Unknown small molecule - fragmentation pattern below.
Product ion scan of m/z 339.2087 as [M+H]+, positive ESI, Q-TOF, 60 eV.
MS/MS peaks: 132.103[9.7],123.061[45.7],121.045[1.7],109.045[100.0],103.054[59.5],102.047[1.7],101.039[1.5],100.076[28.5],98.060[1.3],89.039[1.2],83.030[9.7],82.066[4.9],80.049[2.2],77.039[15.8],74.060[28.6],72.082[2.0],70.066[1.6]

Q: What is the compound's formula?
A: C18H27FN2O3
Q: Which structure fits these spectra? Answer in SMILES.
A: C1(COC)CN(C(=O)NC(c2cccc(F)c2)C(C)(C)C)CCO1
Q: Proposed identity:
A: N-[1-(3-fluorophenyl)-2,2-dimethylpropyl]-2-(methoxymethyl)morpholine-4-carboxamide
